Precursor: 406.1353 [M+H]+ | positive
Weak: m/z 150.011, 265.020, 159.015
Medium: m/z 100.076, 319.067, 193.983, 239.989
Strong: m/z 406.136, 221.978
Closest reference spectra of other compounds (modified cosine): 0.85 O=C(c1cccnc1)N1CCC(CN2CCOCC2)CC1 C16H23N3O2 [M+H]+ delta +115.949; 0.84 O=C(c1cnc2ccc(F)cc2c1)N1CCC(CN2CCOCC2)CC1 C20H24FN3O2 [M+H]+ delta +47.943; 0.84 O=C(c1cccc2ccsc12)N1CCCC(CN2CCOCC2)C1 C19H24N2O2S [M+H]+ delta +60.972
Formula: C20H24ClN3O2S
Give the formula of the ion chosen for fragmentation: C20H25ClN3O2S+
Class-specific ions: 100.076 = methylene-morpholinium
Translate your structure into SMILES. O=C(c1csc(-c2ccc(Cl)cc2)n1)N1CCCC(CN2CCOCC2)C1
Instrument: Bruker timsTOF Pro 2
Which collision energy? 20/40/60 eV combined
CCS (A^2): 198.2
